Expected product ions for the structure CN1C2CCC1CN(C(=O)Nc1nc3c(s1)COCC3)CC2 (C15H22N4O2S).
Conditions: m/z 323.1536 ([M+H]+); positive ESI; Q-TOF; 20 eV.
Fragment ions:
mz,intensity,formula
141.1392,999,C8H17N2+
183.0232,115,
323.1541,99,C15H23N4O2S+
167.1185,65,C9H15N2O+
Ion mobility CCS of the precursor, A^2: 177.3
